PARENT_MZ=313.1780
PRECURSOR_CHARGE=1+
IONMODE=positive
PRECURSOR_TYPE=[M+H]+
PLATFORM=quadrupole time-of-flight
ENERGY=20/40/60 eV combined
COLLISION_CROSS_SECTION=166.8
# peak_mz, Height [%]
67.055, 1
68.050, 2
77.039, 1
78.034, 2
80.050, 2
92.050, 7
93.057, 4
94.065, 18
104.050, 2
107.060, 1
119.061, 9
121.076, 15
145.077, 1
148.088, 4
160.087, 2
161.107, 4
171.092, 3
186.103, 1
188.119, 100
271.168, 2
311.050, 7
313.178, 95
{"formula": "C16H20N6O", "smiles": "CC(=O)Nc1ccn(C2CCN(c3ccnc(C4CC4)n3)C2)n1", "name": "N-{1-[1-(2-cyclopropylpyrimidin-4-yl)pyrrolidin-3-yl]-1H-pyrazol-3-yl}acetamide"}
